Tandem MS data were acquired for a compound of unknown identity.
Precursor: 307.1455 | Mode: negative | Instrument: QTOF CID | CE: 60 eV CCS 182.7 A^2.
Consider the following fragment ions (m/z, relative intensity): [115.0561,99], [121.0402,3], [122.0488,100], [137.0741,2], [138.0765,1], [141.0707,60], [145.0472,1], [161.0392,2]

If [M-H]- is correct, the neutral compound is 307.1455 + 1.0073 = 308.1528 Da.
Note: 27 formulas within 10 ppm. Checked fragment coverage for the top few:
C10H22FN6O2P +0.6 ppm, 100%
C19H20N2O2 +1.0 ppm, 98%
C9H18F2N8O2 +2.3 ppm, 100%
C16H21FN2O3 -2.7 ppm, 99%
C12H17FN8O +6.0 ppm, 99%
No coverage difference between C19H20N2O2 and C9H18F2N8O2 was observed; formula = C19H20N2O2 (+1.0 ppm, RDBE 11).
How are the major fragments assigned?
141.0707 C11H9-, loss of C8H10N2O2
122.0488 C6H6N2O-, loss of C13H13O
115.0561 C9H7-, loss of C10H12N2O2
Confirmed: Cc1cc(=O)n(C)cc1NC(=O)C1CC12CCc1ccccc12 (C19H20N2O2).
